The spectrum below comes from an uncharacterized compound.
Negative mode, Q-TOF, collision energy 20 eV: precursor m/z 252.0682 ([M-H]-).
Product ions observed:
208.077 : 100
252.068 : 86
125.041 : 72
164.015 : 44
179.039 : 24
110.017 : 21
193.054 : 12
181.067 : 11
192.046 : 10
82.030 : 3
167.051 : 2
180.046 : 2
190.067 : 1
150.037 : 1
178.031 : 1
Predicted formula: C12H12FNO4. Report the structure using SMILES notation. Fc1ccc(C(=O)NC2(C(=O)O)CC2)cc1OC.
